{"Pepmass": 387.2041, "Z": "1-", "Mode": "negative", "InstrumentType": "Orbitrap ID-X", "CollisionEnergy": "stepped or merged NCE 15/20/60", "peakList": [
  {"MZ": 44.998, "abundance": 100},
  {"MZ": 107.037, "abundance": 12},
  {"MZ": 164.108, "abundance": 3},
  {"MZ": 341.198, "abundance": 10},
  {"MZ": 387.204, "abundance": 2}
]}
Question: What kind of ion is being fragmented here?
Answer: [M+HCOO]-
Question: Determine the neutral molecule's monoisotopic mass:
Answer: 342.2056
Question: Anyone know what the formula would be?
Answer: C19H26N4O2
Question: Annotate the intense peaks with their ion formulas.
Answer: 341.198 C19H25N4O2-, 164.108 C10H14NO-
Question: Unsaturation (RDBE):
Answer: 9
Question: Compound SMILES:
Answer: C(=O)(NCc1cnn2c1CCCC2)Nc1ccc(OCCCC)cc1
